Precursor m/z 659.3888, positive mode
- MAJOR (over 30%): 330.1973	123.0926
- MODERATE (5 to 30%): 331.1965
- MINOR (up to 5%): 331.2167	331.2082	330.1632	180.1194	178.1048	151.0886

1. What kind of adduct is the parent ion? [2M+H]+
2. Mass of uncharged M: 329.1903
3. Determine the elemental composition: C19H24FN3O
4. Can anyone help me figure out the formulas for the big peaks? 330.1973 C19H25FN3O+
5. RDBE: 9
6. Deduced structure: Fc1ccc(C2CC(C)N(C(=O)C(C)c3c(C)n[nH]c3C)C2)cc1
7. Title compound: 2-(3,5-dimethyl-1H-pyrazol-4-yl)-1-[4-(4-fluorophenyl)-2-methylpyrrolidin-1-yl]propan-1-one
8. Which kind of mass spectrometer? Bruker timsTOF Pro 2
9. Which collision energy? 60 eV
10. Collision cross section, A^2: 268.9
